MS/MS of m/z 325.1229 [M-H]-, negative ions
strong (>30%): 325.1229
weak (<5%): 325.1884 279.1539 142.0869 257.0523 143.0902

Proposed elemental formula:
C15H22N2O4S
Identify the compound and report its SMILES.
CN(C)C(=O)c1cccc(S(=O)(=O)NC2CCCOCC2)c1
Name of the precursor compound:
N,N-dimethyl-3-[(oxepan-4-yl)sulfamoyl]benzamide
Instrument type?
Orbitrap ID-X
Which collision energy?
NCE 20
